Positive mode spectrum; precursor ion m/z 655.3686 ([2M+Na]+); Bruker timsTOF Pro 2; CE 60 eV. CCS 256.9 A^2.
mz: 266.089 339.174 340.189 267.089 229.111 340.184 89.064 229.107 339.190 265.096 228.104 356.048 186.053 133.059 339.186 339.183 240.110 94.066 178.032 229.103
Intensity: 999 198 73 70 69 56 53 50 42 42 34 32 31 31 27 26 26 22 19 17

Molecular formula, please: C17H24N4O2. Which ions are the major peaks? 229.107 C12H13N4O+; 186.053 C9H9NNaO2+. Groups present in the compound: amide, benzene ring. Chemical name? 2-[(4,5-dimethyl-4H-1,2,4-triazol-3-yl)methoxy]-5-methyl-N-(2-methylpropyl)benzamide. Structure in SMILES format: Cc1ccc(OCc2nnc(C)n2C)c(C(=O)NCC(C)C)c1.
